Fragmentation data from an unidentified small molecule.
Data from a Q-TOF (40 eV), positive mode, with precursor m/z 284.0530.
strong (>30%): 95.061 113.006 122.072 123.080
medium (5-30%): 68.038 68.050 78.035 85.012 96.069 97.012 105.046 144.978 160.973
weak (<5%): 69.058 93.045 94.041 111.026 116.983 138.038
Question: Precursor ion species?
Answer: [M+H]+
Question: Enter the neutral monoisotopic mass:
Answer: 283.0449
Question: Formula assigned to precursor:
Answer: C11H14N3O2S2+
Question: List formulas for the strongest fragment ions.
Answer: 160.973 C5H5O2S2+, 122.072 C6H8N3+, 105.046 C6H5N2+, 97.012 C5H5S+, 95.061 C5H7N2+
Question: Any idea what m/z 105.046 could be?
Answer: C6H5N2+
Question: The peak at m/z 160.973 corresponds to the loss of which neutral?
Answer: C6H9N3
Question: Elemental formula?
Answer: C11H13N3O2S2
Question: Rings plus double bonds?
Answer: 7
Question: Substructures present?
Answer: aniline nitrogen, sulfonamide, thiophene, pyrazole
Question: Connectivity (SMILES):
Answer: Cc1csc(S(=O)(=O)N2CCCc3n[nH]cc32)c1
